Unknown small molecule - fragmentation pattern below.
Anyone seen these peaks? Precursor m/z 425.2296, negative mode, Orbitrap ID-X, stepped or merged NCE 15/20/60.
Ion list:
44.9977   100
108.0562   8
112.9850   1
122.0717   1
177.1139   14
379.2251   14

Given [M+HCOO]-, one obtains M = 425.2296 - 44.9982 = 380.2314 Da.
The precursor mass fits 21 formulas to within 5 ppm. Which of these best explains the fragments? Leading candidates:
C16H28F4N6 +0.6 ppm, 90%
C21H36N2S2 -1.6 ppm, 83%
C21H28N6O -2.8 ppm, 99%
C23H31F3O -3.4 ppm, 83%
C13H30ClFN10 -3.5 ppm, 89%
In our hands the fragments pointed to C21H28N6O: -2.8 ppm, RDBE 11.
Interpreting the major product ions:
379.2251 C21H27N6O-, loss of formic acid from the adduct (CH2O2)
177.1139 C9H13N4-, loss of C13H16N2O3
108.0562 C5H6N3-, loss of C17H23N3O3
The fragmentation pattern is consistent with Cc1nccc(N2CCN(C(=O)NC3CCCN(c4ccccc4)C3)CC2)n1, formula C21H28N6O.
